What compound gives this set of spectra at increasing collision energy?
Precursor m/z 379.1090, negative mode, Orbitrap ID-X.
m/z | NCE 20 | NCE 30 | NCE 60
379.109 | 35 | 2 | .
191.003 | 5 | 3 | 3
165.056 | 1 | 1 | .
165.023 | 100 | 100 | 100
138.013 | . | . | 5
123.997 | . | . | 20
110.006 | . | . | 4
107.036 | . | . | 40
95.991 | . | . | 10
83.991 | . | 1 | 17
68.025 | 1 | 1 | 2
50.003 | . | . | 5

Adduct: [M-H]-
Fragments: 165.023 C6H5N4S-; 107.036 C4H3N4-; 83.991 C3H2NS-
Formula: C17H16N8OS
Smiles: O=C(NCc1ccccc1Cn1cncn1)Nc1cn[nH]c1-c1nccs1
